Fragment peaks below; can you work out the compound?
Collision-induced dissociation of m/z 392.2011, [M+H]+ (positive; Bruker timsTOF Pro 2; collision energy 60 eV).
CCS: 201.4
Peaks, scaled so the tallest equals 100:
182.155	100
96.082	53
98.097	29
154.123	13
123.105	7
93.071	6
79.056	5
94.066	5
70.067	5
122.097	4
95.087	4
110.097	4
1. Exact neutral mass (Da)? 391.1930
2. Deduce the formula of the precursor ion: C20H30N3O3S+
3. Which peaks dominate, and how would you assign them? 182.155 C11H20NO+, 98.097 C6H12N+, 96.082 C6H10N+
4. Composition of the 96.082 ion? C6H10N+
5. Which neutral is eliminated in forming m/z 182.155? C9H10N2O2S
6. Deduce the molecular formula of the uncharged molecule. C20H29N3O3S
7. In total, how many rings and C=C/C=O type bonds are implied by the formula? 8
8. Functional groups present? amide; tertiary amine; thioether; benzene ring; piperidine
9. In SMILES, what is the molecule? NC(=O)CSc1ccccc1NC(=O)CN1CCC(C2CCCOC2)CC1
